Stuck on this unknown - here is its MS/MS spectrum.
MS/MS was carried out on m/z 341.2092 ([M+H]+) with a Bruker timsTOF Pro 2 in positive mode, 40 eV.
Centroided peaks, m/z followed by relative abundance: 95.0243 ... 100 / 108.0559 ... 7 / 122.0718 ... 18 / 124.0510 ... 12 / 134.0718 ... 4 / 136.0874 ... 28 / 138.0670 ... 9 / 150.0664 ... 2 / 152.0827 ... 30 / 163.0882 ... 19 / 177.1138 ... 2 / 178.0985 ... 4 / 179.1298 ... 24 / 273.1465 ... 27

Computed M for [M+H]+: 341.2092 - 1.0073 = 340.2019
Within 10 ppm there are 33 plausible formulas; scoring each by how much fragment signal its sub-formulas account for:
C15H25FN6O2 -1.1 ppm, 100%
C18H24N6O +2.2 ppm, 100%
C16H29N4O2P -2.6 ppm, 100%
C17H29ClN4O -3.1 ppm, 100%
C17H28N2O5 +6.2 ppm, 100%
Coverage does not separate C18H24N6O from C17H28N2O5; the formula is C18H24N6O (+2.2 ppm, RDBE 10).
How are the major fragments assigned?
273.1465 C13H17N6O+, loss of C5H8
179.1298 C9H15N4+, loss of C9H10N2O
152.0827 C7H10N3O+, loss of C11H15N3
136.0874 C7H10N3+, loss of C11H15N3O
95.0243 C4H3N2O+, loss of C14H22N4
Each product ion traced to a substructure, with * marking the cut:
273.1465 *n1nccc1C(=O)N1CCCN(c2ncccn2)CC1
179.1298 *N1CCCN(c2ncccn2)CC1
95.0243 *C(=O)c1ccnn1*
Everything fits O=C(c1ccnn1C1CCCC1)N1CCCN(c2ncccn2)CC1, a C18H24N6O molecule.
